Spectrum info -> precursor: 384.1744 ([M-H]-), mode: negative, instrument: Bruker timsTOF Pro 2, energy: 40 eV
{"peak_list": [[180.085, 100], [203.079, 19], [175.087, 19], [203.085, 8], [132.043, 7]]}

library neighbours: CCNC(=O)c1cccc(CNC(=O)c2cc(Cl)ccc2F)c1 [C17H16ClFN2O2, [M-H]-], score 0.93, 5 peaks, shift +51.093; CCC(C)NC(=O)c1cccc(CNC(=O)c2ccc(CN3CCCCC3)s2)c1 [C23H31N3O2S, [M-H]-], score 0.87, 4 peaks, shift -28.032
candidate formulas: C15H30Cl2FN5O (+1.4 ppm), C21H27N3O2S (-1.9 ppm), C24H23N3O2 (+6.9 ppm), C14H29F2N5OS2 (+9.1 ppm), C23H25F2NO2 (-9.5 ppm); 73 CHNOPSFCl formulas within 10 ppm
formula: C21H27N3O2S
fragments: 180.085 C10H14NS-, 175.087 C10H11N2O-
rdbe: 10
smiles: CCNC(=O)c1cccc(CNC(=O)c2ccc(CN3CCCCC3)s2)c1
